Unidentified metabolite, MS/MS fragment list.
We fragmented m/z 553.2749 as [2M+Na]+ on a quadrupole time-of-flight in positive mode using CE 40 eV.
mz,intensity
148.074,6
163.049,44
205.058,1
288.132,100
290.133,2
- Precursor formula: C26H38N6NaO6+
- Annotate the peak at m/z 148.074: C7H11NNaO+
- Neutral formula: C13H19N3O3
- What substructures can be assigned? carboxylic acid, amide, piperidine, pyrazole
- Assigned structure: Cc1cc(C(=O)N2CCCCC2CC(=O)O)nn1C
